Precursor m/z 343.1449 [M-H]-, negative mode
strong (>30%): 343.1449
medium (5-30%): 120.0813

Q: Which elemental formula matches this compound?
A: C22H20N2O2
Q: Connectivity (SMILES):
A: Cc1cccc(C)c1NC(=O)c1ccccc1NC(=O)c1ccccc1
Q: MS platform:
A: Orbitrap ID-X
Q: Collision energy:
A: NCE 20
